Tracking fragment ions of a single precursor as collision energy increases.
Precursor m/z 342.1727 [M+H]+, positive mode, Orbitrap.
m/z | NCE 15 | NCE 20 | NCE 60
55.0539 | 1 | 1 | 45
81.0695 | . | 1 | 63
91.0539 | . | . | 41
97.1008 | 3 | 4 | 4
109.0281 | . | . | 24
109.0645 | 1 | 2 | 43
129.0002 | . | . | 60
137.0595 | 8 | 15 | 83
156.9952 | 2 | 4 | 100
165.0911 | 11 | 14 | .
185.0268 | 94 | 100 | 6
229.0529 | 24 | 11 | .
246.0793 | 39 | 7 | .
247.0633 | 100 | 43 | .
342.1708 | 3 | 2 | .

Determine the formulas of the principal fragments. 246.0793 C10H16NO4S+, 229.0529 C10H13O4S+, 185.0268 C8H9O3S+, 165.0911 C10H13O2+, 137.0595 C8H9O2+, 129.0002 C5H5O2S+, 109.0645 C7H9O+, 91.0539 C7H7+. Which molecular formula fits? C17H27NO4S. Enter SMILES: CCOc1ccc(OCC)c(S(=O)(=O)NC2CCCCCC2)c1.
